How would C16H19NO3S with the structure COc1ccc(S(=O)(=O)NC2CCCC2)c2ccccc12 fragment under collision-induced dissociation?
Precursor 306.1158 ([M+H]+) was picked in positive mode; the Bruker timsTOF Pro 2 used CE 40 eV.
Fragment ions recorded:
5–30 % at m/z 114.047 [C9H6+]	127.054 [C10H7+]	128.062 [C10H8+]	129.069 [C10H9+]	142.042 [C10H6O+]	145.065 [C10H9O+].
> 30 % at m/z 157.066 [C11H9O+]	173.060.
